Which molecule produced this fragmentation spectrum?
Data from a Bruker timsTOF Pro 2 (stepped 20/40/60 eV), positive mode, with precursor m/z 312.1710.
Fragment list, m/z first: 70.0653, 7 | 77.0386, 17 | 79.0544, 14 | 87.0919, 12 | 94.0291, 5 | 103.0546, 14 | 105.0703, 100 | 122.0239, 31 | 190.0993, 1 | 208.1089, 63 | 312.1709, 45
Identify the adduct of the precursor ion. [M+H]+
Neutral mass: 311.1634
Annotate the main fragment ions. 208.1089 C10H14N3O2+, 122.0239 C6H4NO2+, 105.0703 C8H9+, 103.0546 C8H7+, 87.0919 C4H11N2+, 79.0544 C6H7+, 77.0386 C6H5+, 70.0653 C4H8N+
Diagnostic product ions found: 77.0386 = phenyl, 70.0653 = pyrrolinium (proline/pyrrolidine immonium)
State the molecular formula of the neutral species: C18H21N3O2
Connectivity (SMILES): CC(c1ccccc1)N1CCC(NC(=O)c2ccc(O)nc2)C1
Compound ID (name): 6-hydroxy-N-[1-(1-phenylethyl)pyrrolidin-3-yl]pyridine-3-carboxamide
